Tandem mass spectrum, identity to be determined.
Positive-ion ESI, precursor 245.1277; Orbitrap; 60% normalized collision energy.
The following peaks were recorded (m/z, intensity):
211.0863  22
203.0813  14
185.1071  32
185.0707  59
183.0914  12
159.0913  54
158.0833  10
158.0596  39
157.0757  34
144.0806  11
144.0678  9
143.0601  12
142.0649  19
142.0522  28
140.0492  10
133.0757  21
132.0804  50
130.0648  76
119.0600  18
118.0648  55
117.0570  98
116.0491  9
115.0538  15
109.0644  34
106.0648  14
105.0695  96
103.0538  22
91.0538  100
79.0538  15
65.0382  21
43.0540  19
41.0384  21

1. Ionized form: [M+H]+
2. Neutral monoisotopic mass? 244.1212
3. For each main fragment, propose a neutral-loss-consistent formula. 185.1071 C12H13N2+; 185.0707 C11H9N2O+; 159.0913 C10H11N2+; 157.0757 C10H9N2+; 91.0538 C7H7+
4. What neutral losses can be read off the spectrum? C4H8O2 (C4H8O2) to 157.0757
5. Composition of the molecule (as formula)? C14H16N2O2
6. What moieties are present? carboxylic acid; benzene ring; pyrazole
7. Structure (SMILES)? c1cc(C)ccc1-n1ncc(C(=O)O)c1C(C)C
